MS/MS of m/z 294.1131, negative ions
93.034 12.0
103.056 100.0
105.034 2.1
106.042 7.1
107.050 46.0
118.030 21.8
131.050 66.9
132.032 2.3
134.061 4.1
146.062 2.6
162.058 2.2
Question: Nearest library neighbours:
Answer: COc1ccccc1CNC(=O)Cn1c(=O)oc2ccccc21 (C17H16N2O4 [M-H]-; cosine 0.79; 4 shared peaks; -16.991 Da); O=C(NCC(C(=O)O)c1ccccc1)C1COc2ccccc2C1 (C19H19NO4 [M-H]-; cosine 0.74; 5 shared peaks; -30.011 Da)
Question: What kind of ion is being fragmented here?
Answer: [M-H]-
Question: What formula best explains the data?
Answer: C18H17NO3
Question: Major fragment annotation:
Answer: 131.050 C9H7O-, 118.030 C7H4NO-, 107.050 C7H7O-, 103.056 C8H7-, 93.034 C6H5O-
Question: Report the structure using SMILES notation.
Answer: CN(Cc1cccc(O)c1)C(=O)c1oc2ccccc2c1C
Question: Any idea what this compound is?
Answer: N-[(3-hydroxyphenyl)methyl]-N,3-dimethyl-1-benzofuran-2-carboxamide
Question: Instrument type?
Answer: Bruker timsTOF Pro 2
Question: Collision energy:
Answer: 60 eV
Question: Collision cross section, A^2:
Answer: 178.1
